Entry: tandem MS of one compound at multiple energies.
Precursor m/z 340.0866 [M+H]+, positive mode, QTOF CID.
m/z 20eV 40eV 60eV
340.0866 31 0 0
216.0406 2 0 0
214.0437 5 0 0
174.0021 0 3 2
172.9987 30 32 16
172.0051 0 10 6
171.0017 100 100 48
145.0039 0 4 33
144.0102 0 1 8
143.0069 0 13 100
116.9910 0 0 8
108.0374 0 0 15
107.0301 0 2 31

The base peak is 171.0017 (C8H5ClFO+) when the collision energy is low and 143.0069 (C7H5ClF+) when it is high.
fragments	171.0017 C8H5ClFO+, 143.0069 C7H5ClF+, 107.0301 C7H4F+
formula	C15H15ClFN3O3
smiles	Cc1nnc(C2CN(C(=O)c3cc(C)c(F)cc3Cl)CCO2)o1
